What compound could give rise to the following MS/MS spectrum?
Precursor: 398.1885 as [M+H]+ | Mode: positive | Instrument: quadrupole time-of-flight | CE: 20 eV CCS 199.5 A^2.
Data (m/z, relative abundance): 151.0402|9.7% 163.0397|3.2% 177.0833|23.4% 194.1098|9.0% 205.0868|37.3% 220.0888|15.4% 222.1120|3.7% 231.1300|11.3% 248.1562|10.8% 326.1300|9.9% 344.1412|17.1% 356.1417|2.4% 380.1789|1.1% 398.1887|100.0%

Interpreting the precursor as [M+H]+ gives M = 398.1885 - 1.0073, i.e. 397.1812 Da.
Formula: C22H24FN3O3, +2.7 ppm, RDBE 12 (one of 86 candidates at 10 ppm).
Given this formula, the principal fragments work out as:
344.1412 C18H19FN3O3+, loss of C4H6
326.1300 C18H17FN3O2+, loss of C4H8O
222.1120 C12H16NO3+, loss of C10H9FN2
220.0888 C11H11FN3O+, loss of C11H14O2
205.0868 C12H13O3+, loss of C10H12FN3
194.1098 C10H13FN3+, loss of C12H12O3
177.0833 C10H10FN2+, loss of C12H15NO3
163.0397 C9H7O3+, loss of C13H18FN3
151.0402 C8H7O3+, loss of C14H18FN3
Each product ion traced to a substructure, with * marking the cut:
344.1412 *Oc1cc(OC)ccc1C(=O)NCCc1nc2c(F)cccc2n1C
326.1300 *c1cc(OC)ccc1C(=O)NCCc1nc2c(F)cccc2n1C
222.1120 *NC(=O)c1ccc(OC)cc1OCC1CC1
220.0888 *C(=O)NCCc1nc2c(F)cccc2n1C
Candidate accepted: COc1ccc(C(=O)NCCc2nc3c(F)cccc3n2C)c(OCC2CC2)c1, C22H24FN3O3.
